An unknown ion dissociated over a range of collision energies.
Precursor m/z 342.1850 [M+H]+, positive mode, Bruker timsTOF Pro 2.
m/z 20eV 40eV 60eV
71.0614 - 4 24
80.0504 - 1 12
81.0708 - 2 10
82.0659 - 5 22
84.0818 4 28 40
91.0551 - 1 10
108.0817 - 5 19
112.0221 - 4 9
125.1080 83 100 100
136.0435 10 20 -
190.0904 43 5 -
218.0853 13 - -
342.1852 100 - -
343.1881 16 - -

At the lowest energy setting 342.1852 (C16H28N3O3S+) is the base peak; at the highest, 125.1080 (C7H13N2+) is.
Q: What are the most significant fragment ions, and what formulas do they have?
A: 190.0904 C8H16NO2S+, 136.0435 C4H10NO2S+, 125.1080 C7H13N2+, 84.0818 C5H10N+, 82.0659 C5H8N+, 81.0708 C6H9+, 80.0504 C5H6N+
Q: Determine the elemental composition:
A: C16H27N3O3S
Q: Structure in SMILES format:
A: S(=O)(=O)(CCC)N1CCC(c2nc(C3CCCCC3)no2)CC1
